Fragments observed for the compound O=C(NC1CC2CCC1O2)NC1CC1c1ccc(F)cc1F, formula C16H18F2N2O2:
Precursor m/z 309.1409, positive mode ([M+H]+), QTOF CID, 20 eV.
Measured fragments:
#1 79.055=0.07 C6H7+
#2 96.082=0.07 C6H10N+
#3 97.065=0.07 C6H9O+
#4 114.092=1.00 C6H12NO+
#5 153.053=0.04 C9H7F2+
#6 170.078=0.94 C9H10F2N+
#7 309.141=0.50 C16H19F2N2O2+
Collision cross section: 168.2
